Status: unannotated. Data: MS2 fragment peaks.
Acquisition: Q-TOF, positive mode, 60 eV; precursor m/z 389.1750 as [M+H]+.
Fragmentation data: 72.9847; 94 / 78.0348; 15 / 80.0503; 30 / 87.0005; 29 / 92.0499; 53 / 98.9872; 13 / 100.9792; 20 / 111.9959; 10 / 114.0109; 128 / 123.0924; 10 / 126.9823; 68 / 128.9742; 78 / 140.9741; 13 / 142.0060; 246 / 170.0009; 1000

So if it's [M+H]+, the molecule itself is 389.1750 - 1.0073 = 388.1677 Da.
Formula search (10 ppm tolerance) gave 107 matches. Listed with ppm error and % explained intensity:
C17H26ClFN4O3 -0.1 ppm, 100%
C18H24N6O2S -1.1 ppm, 100%
C19H30Cl2N2O2 -1.8 ppm, 100%
C20H25ClN4O2 +2.9 ppm, 100%
C19H25N4O3P +3.3 ppm, 100%
Fragment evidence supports C20H25ClN4O2 and C18H24N6O2S equally; accepted formula C20H25ClN4O2 at +2.9 ppm with RDBE 10.
With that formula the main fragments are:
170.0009 C7H5ClNO2+, loss of C13H21N3
142.0060 C6H5ClNO+, loss of C14H21N3O
114.0109 C5H5ClN+, loss of C15H21N3O2
92.0499 C6H6N+, loss of C14H20ClN3O2
80.0503 C5H6N+, loss of C15H20ClN3O2
Annotation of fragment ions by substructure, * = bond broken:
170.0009 *C(=O)c1cnc(OC)c(Cl)c1
142.0060 *c1cnc(OC)c(Cl)c1
114.0109 *c1cnc(*)c(Cl)c1
92.0499 *Cc1ccccn1
Answer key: 1-(5-chloro-6-methoxypyridine-3-carbonyl)-N-methyl-N-[(pyridin-2-yl)methyl]azepan-4-amine (C20H25ClN4O2); SMILES COc1ncc(C(=O)N2CCCC(N(C)Cc3ccccn3)CC2)cc1Cl
